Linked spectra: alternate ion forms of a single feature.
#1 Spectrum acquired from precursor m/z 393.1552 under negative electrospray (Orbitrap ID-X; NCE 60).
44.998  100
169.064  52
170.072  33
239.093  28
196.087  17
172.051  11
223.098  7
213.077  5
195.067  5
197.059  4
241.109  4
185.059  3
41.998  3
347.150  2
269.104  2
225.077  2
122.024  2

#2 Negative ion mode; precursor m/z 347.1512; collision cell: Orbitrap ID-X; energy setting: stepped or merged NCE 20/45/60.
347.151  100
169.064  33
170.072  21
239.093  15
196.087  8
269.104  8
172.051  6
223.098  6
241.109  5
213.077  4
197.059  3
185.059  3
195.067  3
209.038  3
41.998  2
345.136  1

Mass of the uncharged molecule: 348.1570 from 393.1552 as [M+HCOO]-; 348.1585 from 347.1512 as [M-H]-.
1. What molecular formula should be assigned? C20H20N4O2
2. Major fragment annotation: from the [M+HCOO]- precursor, 239.093 C13H11N4O-, 213.077 C11H9N4O-, 197.059 C11H7N3O-, 170.072 C10H8N3-, 169.064 C10H7N3-
3. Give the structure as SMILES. CC(NC(=O)c1ccc(Nc2ncccn2)cc1)C(O)c1ccccc1
